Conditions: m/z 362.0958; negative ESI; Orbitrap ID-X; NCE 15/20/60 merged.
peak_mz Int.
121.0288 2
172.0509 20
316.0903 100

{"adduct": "[M+HCOO]-", "candidate_formulas": "C16H13F2N3O2 (0.0 ppm), C7H15F3N7O2P (-0.3 ppm), C17H17FNO2P (-1.6 ppm), C12H20N3O3PS (+4.1 ppm); 30 CHNOPSFCl formulas within 5 ppm", "formula": "C16H13F2N3O2", "fragments": "316.0903 C16H12F2N3O2-; 172.0509 C9H6N3O-", "rdbe": "11", "smiles": "Cc1[nH]nc2cc(NC(=O)c3cccc(OC(F)F)c3)ccc12"}
